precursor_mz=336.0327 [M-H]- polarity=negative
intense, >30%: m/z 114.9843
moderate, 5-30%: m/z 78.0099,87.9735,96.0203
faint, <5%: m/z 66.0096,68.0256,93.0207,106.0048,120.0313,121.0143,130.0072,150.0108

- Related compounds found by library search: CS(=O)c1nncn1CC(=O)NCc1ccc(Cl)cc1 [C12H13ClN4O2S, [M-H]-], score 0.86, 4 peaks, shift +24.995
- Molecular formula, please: C13H12ClN5O2S
- Elemental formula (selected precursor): C13H11ClN5O2S-
- Mass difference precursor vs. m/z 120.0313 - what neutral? C9H9ClO2S
- Predicted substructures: benzene ring; aryl chloride
- SMILES: CS(=O)c1nncn1Cc1nc(Cc2cccc(Cl)c2)no1
- What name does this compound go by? 3-[(3-chlorophenyl)methyl]-5-[(3-methanesulfinyl-4H-1,2,4-triazol-4-yl)methyl]-1,2,4-oxadiazole
- Which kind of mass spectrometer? Bruker timsTOF Pro 2
- Energy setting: 60 eV
- Collision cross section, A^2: 182.7
